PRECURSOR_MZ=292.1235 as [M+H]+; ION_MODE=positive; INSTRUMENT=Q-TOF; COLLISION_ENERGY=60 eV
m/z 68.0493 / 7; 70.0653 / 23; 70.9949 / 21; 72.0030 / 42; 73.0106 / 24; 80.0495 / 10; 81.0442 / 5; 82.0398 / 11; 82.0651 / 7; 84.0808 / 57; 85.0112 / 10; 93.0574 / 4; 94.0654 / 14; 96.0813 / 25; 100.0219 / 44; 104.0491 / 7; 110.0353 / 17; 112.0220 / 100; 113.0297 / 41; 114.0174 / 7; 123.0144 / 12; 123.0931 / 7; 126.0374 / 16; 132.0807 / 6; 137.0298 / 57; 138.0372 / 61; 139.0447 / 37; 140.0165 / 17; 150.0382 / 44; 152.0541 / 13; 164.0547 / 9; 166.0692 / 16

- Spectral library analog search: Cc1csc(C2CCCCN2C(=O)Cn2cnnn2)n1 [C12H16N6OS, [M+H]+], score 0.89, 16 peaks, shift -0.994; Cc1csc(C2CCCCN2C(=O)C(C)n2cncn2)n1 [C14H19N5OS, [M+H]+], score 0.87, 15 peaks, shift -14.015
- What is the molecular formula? C13H17N5OS
- Elemental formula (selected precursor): C13H18N5OS+
- Which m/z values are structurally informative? 84.0808 = tetrahydropyridinium (piperidine type)
- Structure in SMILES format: Cc1csc(C2CCCCN2C(=O)Cn2cncn2)n1
